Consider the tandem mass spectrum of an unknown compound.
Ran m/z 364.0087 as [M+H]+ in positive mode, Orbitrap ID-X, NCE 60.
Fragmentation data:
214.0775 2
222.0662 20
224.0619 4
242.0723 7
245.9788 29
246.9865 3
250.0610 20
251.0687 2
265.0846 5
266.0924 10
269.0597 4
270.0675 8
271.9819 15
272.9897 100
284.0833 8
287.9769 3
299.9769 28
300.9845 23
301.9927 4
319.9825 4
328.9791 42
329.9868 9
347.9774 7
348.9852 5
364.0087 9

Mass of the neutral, [M+H]+ basis: 364.0087 - 1.0073 = 363.0014 Da
Allowing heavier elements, C15H11BrFN3O2 fits at -1.2 ppm (RDBE 11).
Diagnostic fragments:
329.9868 C14H9BrN3O2+, loss of CH3F
328.9791 C14H8BrN3O2+, loss of CH4F
299.9769 C13H7BrN3O+, loss of C2H5FO
284.0833 C15H11FN3O2+, loss of hydrogen bromide (BrH)
270.0675 C14H9FN3O2+, loss of CH3Br
266.0924 C15H12N3O2+, loss of BrF
250.0610 C14H8N3O2+, loss of CH4BrF
Parts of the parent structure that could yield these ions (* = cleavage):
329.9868 *Oc1cc2c(Nc3ccc(Br)cc3*)ncnc2cc1O
328.9791 *Oc1cc2c(Nc3ccc(Br)cc3*)ncnc2cc1O
284.0833 *c1ccc(Nc2ncnc3cc(O)c(OC)cc23)c(F)c1
270.0675 *Oc1cc2c(Nc3ccc(*)cc3F)ncnc2cc1O
Match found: C15H11BrFN3O2 / COc1cc2c(Nc3ccc(Br)cc3F)ncnc2cc1O
A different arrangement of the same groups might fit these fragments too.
